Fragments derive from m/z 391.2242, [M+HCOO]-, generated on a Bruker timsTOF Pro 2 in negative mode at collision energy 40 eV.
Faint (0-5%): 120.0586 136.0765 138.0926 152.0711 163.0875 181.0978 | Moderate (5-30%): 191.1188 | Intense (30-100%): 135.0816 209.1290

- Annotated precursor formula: C21H31N2O5-
- Which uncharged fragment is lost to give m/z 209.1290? C10H14O3
- Formula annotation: C20H30N2O3
- Groups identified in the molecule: amide; benzene ring
- Putative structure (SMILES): CCNC(=O)C1(NC(=O)CCOc2ccc(C(C)C)cc2)CCCC1
